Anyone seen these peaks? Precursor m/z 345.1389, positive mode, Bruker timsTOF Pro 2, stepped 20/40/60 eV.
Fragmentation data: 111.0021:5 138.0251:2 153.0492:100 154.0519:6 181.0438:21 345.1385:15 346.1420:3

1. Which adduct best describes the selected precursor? [M+H]+
2. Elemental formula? C17H20N4O2S
3. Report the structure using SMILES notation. CN1CCOc2ccc(NC(=O)C3CCCN3c3nccs3)cc21
4. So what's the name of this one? N-(4-methyl-3,4-dihydro-2H-1,4-benzoxazin-6-yl)-1-(1,3-thiazol-2-yl)pyrrolidine-2-carboxamide
